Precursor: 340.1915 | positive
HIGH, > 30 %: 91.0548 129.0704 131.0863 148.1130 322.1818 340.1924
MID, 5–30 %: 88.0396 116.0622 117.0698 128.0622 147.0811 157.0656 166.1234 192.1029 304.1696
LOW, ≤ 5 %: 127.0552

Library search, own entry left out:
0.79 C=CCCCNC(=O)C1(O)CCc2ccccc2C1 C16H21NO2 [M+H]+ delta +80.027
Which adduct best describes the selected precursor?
[M+H]+
exact_mass_neutral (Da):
339.1834
Candidate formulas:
C13H27ClFN5O2 (+1.5 ppm), C21H25NO3 (+2.3 ppm), C19H22FN5 (-5.0 ppm); 31 CHNOPSFCl formulas within 10 ppm
What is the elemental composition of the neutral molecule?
C21H25NO3
Which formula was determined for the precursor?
C21H26NO3+
Loss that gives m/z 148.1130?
C11H12O3
Which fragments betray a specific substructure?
91.0548 = benzyl/tropylium
2D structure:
CC(NC(=O)C1(O)CCc2ccccc2C1)C(O)Cc1ccccc1
Proposed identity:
2-hydroxy-N-(3-hydroxy-4-phenylbutan-2-yl)-1,2,3,4-tetrahydronaphthalene-2-carboxamide
Which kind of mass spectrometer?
Bruker timsTOF Pro 2
Collision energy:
stepped 20/40/60 eV
CCS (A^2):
185.4
